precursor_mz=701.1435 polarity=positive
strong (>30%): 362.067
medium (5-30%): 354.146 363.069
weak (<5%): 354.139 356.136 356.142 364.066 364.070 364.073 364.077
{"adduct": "[2M+Na]+", "formula": "C15H17NO6S", "fragments": "362.067 C15H17NNaO6S+", "instrument": "Bruker timsTOF Pro 2", "collision_energy": "60 eV", "ccs": "244.3"}
